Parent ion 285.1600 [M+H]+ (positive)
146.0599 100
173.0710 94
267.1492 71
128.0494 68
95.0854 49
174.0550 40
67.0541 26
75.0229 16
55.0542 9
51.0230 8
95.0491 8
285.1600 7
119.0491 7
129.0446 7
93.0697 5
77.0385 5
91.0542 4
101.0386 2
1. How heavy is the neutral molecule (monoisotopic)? 284.1525
2. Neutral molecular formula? C17H20N2O2
3. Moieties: amide; alcohol; benzene ring; pyridine
4. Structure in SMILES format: O=C(NCC1(O)CCCCC1)c1ccc2ccccc2n1
5. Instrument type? Orbitrap ID-X, MSn scans merged into one pseudo-MS2
6. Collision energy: NCE 15/20/40/60 merged
